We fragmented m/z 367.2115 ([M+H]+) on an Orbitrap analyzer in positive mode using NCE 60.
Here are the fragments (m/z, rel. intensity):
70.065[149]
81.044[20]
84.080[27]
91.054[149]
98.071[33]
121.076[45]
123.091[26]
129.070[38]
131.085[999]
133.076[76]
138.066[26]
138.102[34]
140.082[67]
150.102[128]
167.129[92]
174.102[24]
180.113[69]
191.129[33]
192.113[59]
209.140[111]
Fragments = 209.140 C10H17N4O+; 180.113 C9H14N3O+; 167.129 C8H15N4+; 150.102 C8H12N3+; 133.076 C8H9N2+; 131.085 C10H11+; 91.054 C7H7+; 70.065 C4H8N+
Diagnostic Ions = 91.054 = benzyl/tropylium
Formula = C21H26N4O2
Rdbe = 11
Groups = amide; benzene ring; piperidine; pyrazole
Smiles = C1CCc2ccccc2C1C(=O)N1CCCC(c2[nH]ncc2NC(C)=O)C1
